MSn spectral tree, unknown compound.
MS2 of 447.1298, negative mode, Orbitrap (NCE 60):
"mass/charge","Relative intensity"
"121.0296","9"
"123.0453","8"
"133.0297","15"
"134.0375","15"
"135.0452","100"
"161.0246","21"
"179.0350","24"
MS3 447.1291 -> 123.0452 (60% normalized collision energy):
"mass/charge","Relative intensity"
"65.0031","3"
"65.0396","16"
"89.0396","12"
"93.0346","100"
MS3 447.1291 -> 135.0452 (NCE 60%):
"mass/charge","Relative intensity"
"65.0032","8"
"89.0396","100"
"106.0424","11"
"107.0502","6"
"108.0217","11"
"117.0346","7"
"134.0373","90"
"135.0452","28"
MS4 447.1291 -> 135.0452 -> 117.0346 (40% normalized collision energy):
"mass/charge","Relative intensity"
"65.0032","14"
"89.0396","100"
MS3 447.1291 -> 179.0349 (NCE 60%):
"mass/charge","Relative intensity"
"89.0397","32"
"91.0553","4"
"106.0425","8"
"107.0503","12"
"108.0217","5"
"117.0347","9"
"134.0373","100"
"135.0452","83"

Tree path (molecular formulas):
C22H23O10- -(C15H16O8)-> C7H7O2-
C22H23O10- -(C14H16O8)-> C8H7O2- -(H2O)-> C8H5O-
C22H23O10- -(C13H16O6)-> C9H7O4-
Which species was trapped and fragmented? [M-H]-
Neutral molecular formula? C22H24O10
Ontology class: Organic oxygen compounds > Organooxygen compounds > Carbohydrates and carbohydrate conjugates
NP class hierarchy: Shikimates and Phenylpropanoids / Phenylpropanoids (C6-C3)
Which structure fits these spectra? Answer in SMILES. Oc1ccc(C=CC(=O)OCc2ccccc2OC2OC(CO)C(O)C(O)C2O)cc1O
Proper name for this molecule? populoside
